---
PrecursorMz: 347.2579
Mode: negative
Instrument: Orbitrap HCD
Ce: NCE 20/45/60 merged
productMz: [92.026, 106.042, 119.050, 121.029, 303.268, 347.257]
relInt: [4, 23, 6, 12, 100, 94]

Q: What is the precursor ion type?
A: [M-H]-
Q: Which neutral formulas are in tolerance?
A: C16H37N4O2P (-0.7 ppm), C17H37ClN4O (-1.2 ppm), C20H38F2S (-3.0 ppm), C20H35F3O (+3.4 ppm), C22H36O3 (-3.6 ppm); 7 CHNOPSFCl formulas within 5 ppm
Q: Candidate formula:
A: C22H36O3
Q: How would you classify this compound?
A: Benzene and substituted derivatives / Benzoic acids and derivatives
Q: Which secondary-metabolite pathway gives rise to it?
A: Polyketides / Aromatic polyketides / Catechols with side chains
Q: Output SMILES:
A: CCCCCCCCCCCCCCCc1cccc(O)c1C(=O)O
Q: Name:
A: Anacardic acid
Q: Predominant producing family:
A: Anacardiaceae
